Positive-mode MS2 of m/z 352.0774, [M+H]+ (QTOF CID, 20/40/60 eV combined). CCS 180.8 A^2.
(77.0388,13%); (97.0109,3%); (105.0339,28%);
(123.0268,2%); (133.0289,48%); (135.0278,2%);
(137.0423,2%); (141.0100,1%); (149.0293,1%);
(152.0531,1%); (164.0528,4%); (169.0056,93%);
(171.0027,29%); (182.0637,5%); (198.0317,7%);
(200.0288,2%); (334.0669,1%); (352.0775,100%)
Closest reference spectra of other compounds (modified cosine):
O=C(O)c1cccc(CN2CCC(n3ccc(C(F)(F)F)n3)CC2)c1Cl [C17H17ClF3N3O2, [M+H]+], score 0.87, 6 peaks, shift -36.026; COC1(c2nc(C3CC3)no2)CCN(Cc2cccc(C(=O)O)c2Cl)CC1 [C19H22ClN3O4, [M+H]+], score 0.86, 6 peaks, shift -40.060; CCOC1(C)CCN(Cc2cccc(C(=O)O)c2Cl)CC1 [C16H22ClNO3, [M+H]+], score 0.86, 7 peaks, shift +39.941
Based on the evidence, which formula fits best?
C17H18ClNO3S
From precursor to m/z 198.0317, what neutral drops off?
C8H10OS
SMILES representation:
O=C(O)c1cccc(CN2CC(CO)C(c3ccsc3)C2)c1Cl
What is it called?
2-chloro-3-{[(3S,4R)-3-(hydroxymethyl)-4-(thiophen-3-yl)pyrrolidin-1-yl]methyl}benzoic acid
